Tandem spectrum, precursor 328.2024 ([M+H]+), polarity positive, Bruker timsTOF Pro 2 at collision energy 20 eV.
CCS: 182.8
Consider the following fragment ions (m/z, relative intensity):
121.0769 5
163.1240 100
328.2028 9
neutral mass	327.1947
precursor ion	C19H26N3O2+
fragments	163.1240 C10H15N2+; 121.0769 C7H9N2+
formula	C19H25N3O2
rdbe	9
groups	amide, methoxy, benzene ring, pyrazole
smiles	COc1ccc(CC(=O)NC2CCCc3cn(C(C)C)nc32)cc1
